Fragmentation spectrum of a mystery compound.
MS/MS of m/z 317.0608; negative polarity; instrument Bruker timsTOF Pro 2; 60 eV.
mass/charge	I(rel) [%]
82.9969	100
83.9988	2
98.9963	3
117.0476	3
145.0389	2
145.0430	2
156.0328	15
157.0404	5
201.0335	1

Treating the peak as [M-H]- leaves a neutral of 317.0608 + 1.0073 = 318.0681 Da.
Taking C15H14N2O4S from the 77 candidates at 10 ppm (+2.0 ppm error, RDBE 10).
Explained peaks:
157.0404 C9H5N2O-, loss of C6H8O3S
82.9969 C4H3S-, loss of C11H10N2O4
For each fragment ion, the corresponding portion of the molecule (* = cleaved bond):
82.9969 *c1cccs1
In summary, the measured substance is COC(=O)CNC(=O)c1cccc(NC(=O)c2cccs2)c1, of composition C15H14N2O4S.
